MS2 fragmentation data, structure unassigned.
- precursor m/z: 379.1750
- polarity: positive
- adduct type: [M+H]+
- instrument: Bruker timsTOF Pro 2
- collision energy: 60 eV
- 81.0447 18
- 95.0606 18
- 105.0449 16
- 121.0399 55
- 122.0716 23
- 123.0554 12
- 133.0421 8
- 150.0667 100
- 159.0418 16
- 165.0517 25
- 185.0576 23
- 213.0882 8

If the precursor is [M+H]+, then M = 379.1750 - 1.0073 = 378.1677 Da.
Of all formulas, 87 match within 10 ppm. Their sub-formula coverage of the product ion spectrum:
C14H19FN10O2 +0.2 ppm, 100%
C16H22F4N4O2 -0.4 ppm, 100%
C15H23N8O2P -1.2 ppm, 100%
C19H21F3N4O +2.6 ppm, 97%
Coverage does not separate C19H21F3N4O from C14H19FN10O2; the formula is C19H21F3N4O (+2.6 ppm, RDBE 10).
Explained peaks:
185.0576 C10H8F3+, loss of C9H14N4O
150.0667 C7H8N3O+, loss of C12H14F3N
122.0716 C6H8N3+, loss of C13H14F3NO
121.0399 C6H5N2O+, loss of C13H17F3N2
95.0606 C5H7N2+, loss of C14H15F3N2O
These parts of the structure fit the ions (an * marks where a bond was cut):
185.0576 *CC(*)(C)c1ccc(C(F)(F)F)cc1
150.0667 *C(=O)c1[nH]nc2c1CNCC2
122.0716 *c1[nH]nc2c1CNCC2
We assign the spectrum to 2-methyl-1-{2H,4H,5H,6H,7H-pyrazolo[4,3-c]pyridine-3-carbonyl}-2-[4-(trifluoromethyl)phenyl]pyrrolidine, formula C19H21F3N4O, SMILES CC1(c2ccc(C(F)(F)F)cc2)CCCN1C(=O)c1[nH]nc2c1CNCC2.
